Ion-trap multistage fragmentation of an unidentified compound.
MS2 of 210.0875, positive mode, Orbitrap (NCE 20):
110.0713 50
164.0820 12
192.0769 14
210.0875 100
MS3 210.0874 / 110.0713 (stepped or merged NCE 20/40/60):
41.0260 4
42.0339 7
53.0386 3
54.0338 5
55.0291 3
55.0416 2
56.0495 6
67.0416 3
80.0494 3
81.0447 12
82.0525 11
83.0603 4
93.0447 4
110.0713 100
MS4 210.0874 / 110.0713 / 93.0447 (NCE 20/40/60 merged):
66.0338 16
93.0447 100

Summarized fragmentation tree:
C9H12N3O3+, minus C4H4O3 gives C5H8N3+, minus H3N gives C5H5N2+
{"adduct": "[M+H]+", "formula": "C9H11N3O3", "smiles": "C1C(C(=O)O)CC(=O)N1c1ccn(C)n1"}
